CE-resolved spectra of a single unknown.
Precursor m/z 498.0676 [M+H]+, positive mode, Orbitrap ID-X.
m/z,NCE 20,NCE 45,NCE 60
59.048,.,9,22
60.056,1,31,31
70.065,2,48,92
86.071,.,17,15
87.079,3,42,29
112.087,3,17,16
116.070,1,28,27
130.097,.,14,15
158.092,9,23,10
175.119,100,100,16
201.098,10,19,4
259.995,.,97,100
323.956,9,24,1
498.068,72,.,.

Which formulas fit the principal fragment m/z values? 323.956 C11H6N3O3S3+; 201.098 C7H13N4O3+; 175.119 C6H15N4O2+; 158.092 C6H12N3O2+; 130.097 C5H12N3O+; 116.070 C5H10NO2+; 112.087 C5H10N3+; 87.079 C3H9N3+. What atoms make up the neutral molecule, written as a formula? C17H19N7O5S3. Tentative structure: NC(N)=NCCCC(NC(=O)c1sccc1NS(=O)(=O)c1cccc2nsnc12)C(=O)O.
